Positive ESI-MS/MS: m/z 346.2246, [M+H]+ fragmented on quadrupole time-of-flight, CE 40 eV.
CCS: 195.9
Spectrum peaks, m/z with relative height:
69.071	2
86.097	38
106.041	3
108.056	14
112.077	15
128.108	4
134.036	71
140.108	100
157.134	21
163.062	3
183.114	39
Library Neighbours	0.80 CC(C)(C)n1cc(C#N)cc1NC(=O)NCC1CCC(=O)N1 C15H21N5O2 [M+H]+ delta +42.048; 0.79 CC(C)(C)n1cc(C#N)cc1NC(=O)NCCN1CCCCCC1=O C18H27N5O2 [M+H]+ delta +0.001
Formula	C18H27N5O2
Fragments	183.114 C9H15N2O2+; 140.108 C8H14NO+; 134.036 C6H4N3O+
Smiles	CC(C)(C)n1cc(C#N)cc1NC(=O)NCCC(=O)N1CCCCC1
